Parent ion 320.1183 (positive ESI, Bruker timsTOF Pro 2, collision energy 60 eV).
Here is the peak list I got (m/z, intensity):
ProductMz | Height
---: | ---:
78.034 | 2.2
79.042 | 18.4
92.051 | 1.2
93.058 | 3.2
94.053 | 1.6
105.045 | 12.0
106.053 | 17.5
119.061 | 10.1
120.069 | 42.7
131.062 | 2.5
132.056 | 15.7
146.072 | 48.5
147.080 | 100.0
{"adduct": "[M+H]+", "neutral_mass": "319.1103", "precursor_ion": "C14H18N5O2S+", "fragments": "146.072 C8H8N3+, 132.056 C7H6N3+, 119.061 C7H7N2+, 93.058 C6H7N+, 79.042 C5H5N+", "formula": "C14H17N5O2S", "rdbe": "9", "groups": "aniline nitrogen; sulfonamide; benzene ring; imidazole", "smiles": "Cc1nc2cc(NS(=O)(=O)c3cn(C(C)C)cn3)ccc2[nH]1", "name": "N-(2-methyl-1H-1,3-benzodiazol-5-yl)-1-(propan-2-yl)-1H-imidazole-4-sulfonamide"}
